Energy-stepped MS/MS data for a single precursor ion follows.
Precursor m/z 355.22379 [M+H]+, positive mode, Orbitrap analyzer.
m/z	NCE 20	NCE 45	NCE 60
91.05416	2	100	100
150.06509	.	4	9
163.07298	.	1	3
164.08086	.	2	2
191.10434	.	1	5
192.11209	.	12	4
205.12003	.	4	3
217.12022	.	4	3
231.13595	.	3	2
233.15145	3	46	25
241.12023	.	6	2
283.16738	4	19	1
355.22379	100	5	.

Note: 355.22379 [C19H27N6O+] is the top peak at low CE, replaced by 91.05416 [C7H7+] once the energy is high.
- Main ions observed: 283.16738 C15H19N6+, 233.15145 C11H17N6+, 91.05416 C7H7+
- Identify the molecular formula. C19H26N6O
- Write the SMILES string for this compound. n1cn(CCC)c2nc(NC(CC)CO)nc(NCc3ccccc3)c12
- Structure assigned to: Ca2+ channel agonist 1
